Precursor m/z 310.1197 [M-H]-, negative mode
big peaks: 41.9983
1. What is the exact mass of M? 311.1270
2. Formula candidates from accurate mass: C17H17N3O3 (0.0 ppm), C13H21F3NO2P (+2.5 ppm), C14H18FN3O4 (-3.7 ppm); 18 CHNOPSFCl formulas within 5 ppm
3. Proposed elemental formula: C17H17N3O3
4. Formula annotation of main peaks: 41.9983 CNO-
5. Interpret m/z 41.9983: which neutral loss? C16H16N2O2
6. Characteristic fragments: 41.9983 = cyanate
7. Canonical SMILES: Cc1ccc(C)c(Oc2ccc(CN3C(=O)CNC3=O)cn2)c1
8. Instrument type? Orbitrap ID-X
9. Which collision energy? NCE 60%
